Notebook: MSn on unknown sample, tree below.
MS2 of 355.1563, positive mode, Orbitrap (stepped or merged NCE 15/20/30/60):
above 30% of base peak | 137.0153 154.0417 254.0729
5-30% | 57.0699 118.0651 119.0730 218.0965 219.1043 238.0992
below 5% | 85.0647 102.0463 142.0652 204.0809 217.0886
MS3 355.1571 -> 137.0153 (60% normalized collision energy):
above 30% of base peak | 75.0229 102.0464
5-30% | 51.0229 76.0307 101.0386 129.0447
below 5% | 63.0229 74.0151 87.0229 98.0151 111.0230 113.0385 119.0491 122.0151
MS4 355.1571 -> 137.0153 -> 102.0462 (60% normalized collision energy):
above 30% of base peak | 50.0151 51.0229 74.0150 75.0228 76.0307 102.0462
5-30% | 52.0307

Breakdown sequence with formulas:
C21H24ClN2O+ -(C13H18N2O)-> C8H6Cl+ -(Cl)-> C8H6+
- How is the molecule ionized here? [M+H]+
- Best-fit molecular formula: C21H23ClN2O
- Any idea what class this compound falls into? Indoles
- Putative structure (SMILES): CC(C)CC(=O)NCC(c1ccccc1Cl)c1c[nH]c2ccccc12
